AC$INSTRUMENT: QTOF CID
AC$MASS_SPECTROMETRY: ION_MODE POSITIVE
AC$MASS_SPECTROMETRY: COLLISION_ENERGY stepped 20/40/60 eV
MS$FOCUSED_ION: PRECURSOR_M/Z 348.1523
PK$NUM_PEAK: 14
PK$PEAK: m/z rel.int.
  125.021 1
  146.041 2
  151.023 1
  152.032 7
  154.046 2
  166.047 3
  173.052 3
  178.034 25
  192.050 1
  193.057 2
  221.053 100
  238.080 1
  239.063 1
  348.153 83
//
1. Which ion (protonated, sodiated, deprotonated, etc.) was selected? [M+H]+
2. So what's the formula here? C18H19F2N3O2
3. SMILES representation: Cc1cc(C(=O)N2C3CCC2CC(O)C3)nn1-c1ccc(F)cc1F
